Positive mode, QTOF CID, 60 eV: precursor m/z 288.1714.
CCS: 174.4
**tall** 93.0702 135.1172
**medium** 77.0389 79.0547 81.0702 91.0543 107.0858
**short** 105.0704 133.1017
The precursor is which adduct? [M+H]+
Proposed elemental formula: C16H21N3O2
What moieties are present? amide; pyrimidine
Connectivity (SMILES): Cc1cc(NC(=O)C23CC4CC(CC(C4)C2)C3)nc(=O)[nH]1
